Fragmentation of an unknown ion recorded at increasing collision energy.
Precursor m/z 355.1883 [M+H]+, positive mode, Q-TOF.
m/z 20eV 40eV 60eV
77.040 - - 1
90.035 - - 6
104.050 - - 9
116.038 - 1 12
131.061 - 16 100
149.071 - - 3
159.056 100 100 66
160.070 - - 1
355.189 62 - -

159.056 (C9H7N2O+) dominates at low energy and 131.061 (C8H7N2+) at high energy.
FORMULA: C18H22N6O2
SMILES: C1CC(c2n[nH]c(=O)n2CC)CCN1C(=O)c1ccc2c(c1)ncn2C
